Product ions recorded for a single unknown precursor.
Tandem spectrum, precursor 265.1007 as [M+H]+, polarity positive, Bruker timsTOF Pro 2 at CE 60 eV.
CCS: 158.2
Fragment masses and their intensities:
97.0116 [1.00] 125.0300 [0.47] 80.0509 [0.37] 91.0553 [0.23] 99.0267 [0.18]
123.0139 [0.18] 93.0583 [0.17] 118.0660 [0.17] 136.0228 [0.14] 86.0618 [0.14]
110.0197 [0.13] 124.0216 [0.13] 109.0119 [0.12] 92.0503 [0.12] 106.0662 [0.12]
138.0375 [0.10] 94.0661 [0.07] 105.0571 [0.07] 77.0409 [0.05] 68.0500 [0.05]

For [M+H]+ the neutral molecule weighs 265.1007 - 1.0073 = 264.0934.
Even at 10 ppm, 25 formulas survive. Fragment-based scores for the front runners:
C13H16N2O2S +0.7 ppm, 99%
C10H17FN2O3S -3.7 ppm, 92%
C8H17ClN6S +3.9 ppm, 88%
C10H14F2N2O4 +4.8 ppm, 64%
C11H15F3N2S +9.9 ppm, 95%
Assigning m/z 86.0618 as C4H8NO+ works for C13H16N2O2S; the same peak has no subformula in C11H15F3N2S.
Best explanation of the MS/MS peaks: C13H16N2O2S (+0.7 ppm, RDBE 7).
Fragment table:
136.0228 C7H6NS+, loss of C6H11NO2
125.0300 C6H7NS+, loss of C7H10NO2
123.0139 C6H5NS+, loss of C7H12NO2
99.0267 C5H7S+, loss of C8H10N2O2
97.0116 C5H5S+, loss of C8H12N2O2
93.0583 C6H7N+, loss of C7H10NO2S
80.0509 C5H6N+, loss of C8H11NO2S
Fragment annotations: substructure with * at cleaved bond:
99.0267 *C(*)c1cccs1
97.0116 *C(*)c1cccs1
Our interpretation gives 5-oxo-5-[2-(thiophen-2-yl)morpholin-4-yl]pentanenitrile (C13H16N2O2S): O=C(CCCC#N)N1CCOC(c2cccs2)C1
